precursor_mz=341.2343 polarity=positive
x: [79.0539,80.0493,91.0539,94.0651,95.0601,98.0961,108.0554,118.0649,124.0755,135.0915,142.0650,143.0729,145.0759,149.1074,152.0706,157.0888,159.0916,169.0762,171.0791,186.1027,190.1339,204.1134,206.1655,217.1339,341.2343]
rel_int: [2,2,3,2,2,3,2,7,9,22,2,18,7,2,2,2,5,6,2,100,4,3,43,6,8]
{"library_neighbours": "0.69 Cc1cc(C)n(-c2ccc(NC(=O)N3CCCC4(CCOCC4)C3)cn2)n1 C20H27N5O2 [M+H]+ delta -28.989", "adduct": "[M+H]+", "neutral_mass": "340.2263", "formula": "C20H28N4O", "precursor_ion": "C20H29N4O+", "fragments": "186.1027 C11H12N3+, 143.0729 C10H9N+, 135.0915 C8H11N2+, 124.0755 C7H10NO+, 118.0649 C8H8N+", "smiles": "Cc1cc(C)n(-c2ccc(CNC3CCCC34CCOCC4)cn2)n1", "instrument": "Orbitrap ID-X", "collision_energy": "stepped or merged NCE 20/30/60"}
